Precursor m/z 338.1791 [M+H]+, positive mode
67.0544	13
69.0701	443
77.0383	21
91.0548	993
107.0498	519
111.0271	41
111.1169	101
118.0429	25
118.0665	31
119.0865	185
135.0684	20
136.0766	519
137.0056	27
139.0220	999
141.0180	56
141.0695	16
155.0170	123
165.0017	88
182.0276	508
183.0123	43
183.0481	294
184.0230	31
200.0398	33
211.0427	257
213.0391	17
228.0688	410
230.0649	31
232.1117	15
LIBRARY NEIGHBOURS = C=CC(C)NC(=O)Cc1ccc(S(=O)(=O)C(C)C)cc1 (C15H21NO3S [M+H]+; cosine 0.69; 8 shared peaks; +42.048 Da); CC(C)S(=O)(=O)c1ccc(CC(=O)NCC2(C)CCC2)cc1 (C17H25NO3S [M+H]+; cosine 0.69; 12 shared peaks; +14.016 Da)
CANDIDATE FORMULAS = C18H27NO3S (+2.0 ppm), C12H28N5O2PS (+5.0 ppm), C14H29ClN3O2P (+9.6 ppm); 31 CHNOPSFCl formulas within 10 ppm
FORMULA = C18H27NO3S
PRECURSOR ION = C18H28NO3S+
FRAGMENTS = 139.0220 C7H7OS+; 107.0498 C7H7O+; 91.0548 C7H7+
SMILES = CCS(=O)(=O)c1ccc(CC(=O)NC2C(C)CCCC2C)cc1
NAME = N-(2,6-dimethylcyclohexyl)-2-[4-(ethanesulfonyl)phenyl]acetamide
INSTRUMENT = Bruker timsTOF Pro 2
COLLISION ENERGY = 40 eV
CCS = 186.6
